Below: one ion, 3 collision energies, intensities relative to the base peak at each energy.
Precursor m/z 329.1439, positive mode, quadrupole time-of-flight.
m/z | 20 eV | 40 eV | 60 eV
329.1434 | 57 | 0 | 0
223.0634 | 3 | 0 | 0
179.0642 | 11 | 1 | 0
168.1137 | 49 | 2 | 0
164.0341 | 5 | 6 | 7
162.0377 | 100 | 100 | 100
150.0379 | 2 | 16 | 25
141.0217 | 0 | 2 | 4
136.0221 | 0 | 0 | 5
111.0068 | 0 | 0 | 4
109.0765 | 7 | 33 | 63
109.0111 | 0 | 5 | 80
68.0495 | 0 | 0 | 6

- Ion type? [M+H]+
- Give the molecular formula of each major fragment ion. 179.0642 C9H11N2S+, 168.1137 C8H14N3O+, 162.0377 C9H8NS+, 150.0379 C8H8NS+, 109.0765 C6H9N2+
- Which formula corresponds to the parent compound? C17H20N4OS
- Deduced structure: Cc1nn(C)cc1CCC(=O)NCCc1nc2ccccc2s1
